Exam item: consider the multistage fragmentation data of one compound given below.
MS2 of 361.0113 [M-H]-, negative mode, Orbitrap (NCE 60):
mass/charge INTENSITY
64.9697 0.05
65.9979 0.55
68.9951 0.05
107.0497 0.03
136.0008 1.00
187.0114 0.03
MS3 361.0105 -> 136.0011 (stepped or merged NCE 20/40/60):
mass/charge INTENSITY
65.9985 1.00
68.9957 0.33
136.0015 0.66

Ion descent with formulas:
C13H8F3N2O5S- -(C9H7NO4S)-> C4HF3NO-
{"formula": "C13H9F3N2O5S", "smiles": "O=S(=O)(NCc1ccco1)c1ccc(-c2cc(C(F)(F)F)on2)o1", "name": "N-[(FURAN-2-YL)METHYL]-5-[5-(TRIFLUOROMETHYL)-1,2-OXAZOL-3-YL]FURAN-2-SULFONAMIDE"}
